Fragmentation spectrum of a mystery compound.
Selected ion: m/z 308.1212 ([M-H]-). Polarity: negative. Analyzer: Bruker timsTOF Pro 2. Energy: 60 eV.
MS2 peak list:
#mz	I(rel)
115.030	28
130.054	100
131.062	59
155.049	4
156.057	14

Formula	C18H16FN3O
Smiles	Cc1nc2c(C(=O)NC3CC3c3ccc(F)cc3)cccc2[nH]1
